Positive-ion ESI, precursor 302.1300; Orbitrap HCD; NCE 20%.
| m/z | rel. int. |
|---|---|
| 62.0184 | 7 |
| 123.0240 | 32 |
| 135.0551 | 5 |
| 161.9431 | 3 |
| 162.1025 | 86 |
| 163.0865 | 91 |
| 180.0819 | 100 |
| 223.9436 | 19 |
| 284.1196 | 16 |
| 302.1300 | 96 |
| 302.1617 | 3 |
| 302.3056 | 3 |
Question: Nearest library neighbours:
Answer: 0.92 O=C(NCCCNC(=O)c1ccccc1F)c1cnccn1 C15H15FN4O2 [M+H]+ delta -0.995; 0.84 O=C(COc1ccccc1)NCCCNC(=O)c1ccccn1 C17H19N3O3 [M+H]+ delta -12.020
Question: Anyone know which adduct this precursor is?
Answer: [M+H]+
Question: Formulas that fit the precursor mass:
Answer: C16H16FN3O2 (+0.2 ppm), C17H20NO2P (-1.5 ppm), C9H16FN9S (-2.0 ppm); 16 CHNOPSFCl formulas within 5 ppm
Question: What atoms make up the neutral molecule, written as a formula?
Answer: C16H16FN3O2
Question: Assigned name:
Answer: N-{3-[(4-fluorobenzoyl)amino]propyl}-2-pyridinecarboxamide
Question: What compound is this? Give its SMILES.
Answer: O=C(NCCCNC(=O)c1ccccn1)c1ccc(F)cc1
